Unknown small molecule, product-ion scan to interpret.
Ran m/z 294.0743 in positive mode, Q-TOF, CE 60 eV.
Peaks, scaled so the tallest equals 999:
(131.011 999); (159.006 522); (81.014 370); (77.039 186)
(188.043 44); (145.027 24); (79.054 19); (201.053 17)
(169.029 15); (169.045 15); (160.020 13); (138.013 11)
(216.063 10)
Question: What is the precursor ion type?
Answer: [M+H-H2O]+
Question: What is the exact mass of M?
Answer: 311.0769
Question: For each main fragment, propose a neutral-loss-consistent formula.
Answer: 159.006 C7H2F3O+; 131.011 C6H2F3+; 77.039 C6H5+
Question: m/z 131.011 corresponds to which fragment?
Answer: C6H2F3+
Question: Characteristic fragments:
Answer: 77.039 = phenyl
Question: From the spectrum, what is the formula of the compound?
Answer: C15H12F3NO3
Question: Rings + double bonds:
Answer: 9
Question: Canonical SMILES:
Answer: COc1ccc(NC(=O)c2c(F)ccc(F)c2F)cc1CO
